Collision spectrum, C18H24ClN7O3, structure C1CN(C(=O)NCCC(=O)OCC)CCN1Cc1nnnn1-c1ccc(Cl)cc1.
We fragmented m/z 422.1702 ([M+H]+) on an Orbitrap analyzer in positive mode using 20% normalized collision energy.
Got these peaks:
99.091 (100, C5H11N2+), 242.150 (86, C11H20N3O3+), 279.112 (52, C12H16ClN6+)
